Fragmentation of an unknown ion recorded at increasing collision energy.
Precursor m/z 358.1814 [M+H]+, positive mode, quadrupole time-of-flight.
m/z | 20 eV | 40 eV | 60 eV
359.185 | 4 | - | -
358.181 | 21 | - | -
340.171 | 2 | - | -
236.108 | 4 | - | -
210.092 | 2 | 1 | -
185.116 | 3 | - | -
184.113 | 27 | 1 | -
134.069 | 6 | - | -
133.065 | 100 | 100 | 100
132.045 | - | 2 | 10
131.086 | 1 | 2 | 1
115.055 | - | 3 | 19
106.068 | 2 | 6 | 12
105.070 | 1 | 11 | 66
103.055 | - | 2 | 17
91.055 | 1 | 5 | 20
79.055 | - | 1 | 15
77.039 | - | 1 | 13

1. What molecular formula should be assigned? C24H23NO2
2. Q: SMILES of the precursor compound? O=C(CC1OCCc2ccccc21)Nc1ccccc1Cc1ccccc1
